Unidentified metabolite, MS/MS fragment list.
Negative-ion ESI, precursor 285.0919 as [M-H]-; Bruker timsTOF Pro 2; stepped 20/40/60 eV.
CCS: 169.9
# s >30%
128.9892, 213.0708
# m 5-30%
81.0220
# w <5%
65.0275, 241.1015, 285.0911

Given [M-H]-, one obtains M = 285.0919 + 1.0073 = 286.0992 Da.
Taking C12H18N2O4S from the 42 candidates at 10 ppm (+1.6 ppm error, RDBE 5).
Peak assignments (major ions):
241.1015 C11H17N2O2S-, loss of carbon dioxide (CO2)
213.0708 C9H13N2O2S-, loss of C3H4O2
128.9892 C4H3NO2S-, loss of C8H14NO2
81.0220 C4H3NO-, loss of C8H14NO3S
We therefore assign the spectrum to CCn1cc(S(=O)(=O)N(C)CC2CC2)cc1C(=O)O, a compound of formula C12H18N2O4S.
